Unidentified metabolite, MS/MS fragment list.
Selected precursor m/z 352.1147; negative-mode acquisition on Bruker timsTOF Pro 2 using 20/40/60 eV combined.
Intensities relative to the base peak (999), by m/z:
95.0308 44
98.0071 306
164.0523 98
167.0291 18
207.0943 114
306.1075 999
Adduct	[M+HCOO]-
Neutral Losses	CH2O2 (formic acid from the adduct) to 306.1075
Formula	C15H18FN3OS
Smiles	Cc1csc(C(C)NC(=O)NC(C)c2ccc(F)cc2)n1
